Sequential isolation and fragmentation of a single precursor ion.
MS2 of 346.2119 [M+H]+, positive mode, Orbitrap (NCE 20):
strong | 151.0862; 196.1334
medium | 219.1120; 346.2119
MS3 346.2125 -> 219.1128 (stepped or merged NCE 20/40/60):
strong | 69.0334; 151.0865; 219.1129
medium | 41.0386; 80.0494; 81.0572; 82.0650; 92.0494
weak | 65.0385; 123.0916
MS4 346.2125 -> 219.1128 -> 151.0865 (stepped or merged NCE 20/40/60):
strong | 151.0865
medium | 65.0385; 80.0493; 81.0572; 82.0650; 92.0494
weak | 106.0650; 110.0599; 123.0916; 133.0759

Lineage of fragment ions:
C19H28N3O3+ -(C7H13NO)-> C12H15N2O2+ -(C4H4O)-> C8H11N2O+
Question: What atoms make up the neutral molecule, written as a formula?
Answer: C19H27N3O3
Question: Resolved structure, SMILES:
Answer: c12ncc(C)cc1N(C(=O)CC(C)NC(=O)C1CCCCC1)CCO2
